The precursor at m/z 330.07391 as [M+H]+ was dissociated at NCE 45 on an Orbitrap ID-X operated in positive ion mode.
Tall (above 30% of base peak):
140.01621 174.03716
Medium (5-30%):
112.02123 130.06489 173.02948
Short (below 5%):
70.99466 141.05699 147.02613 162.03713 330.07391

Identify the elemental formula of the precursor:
C16H16N3OS2+
Base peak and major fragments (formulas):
174.03716 C10H8NS+, 173.02948 C10H7NS+, 140.01621 C6H6NOS+, 112.02123 C5H6NS+
To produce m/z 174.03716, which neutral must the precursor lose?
C6H8N2OS
What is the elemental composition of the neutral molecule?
C16H15N3OS2
Rings/DBs:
11
Predicted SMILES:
Cc1nc(C)c(C(=O)NCc2cccnc2-c2cccs2)s1
